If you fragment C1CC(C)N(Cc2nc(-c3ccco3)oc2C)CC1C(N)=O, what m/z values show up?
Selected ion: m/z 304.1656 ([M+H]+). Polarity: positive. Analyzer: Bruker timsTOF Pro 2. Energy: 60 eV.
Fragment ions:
69.034,74
94.029,1000
98.097,38
162.055,72
Collision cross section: 172.2
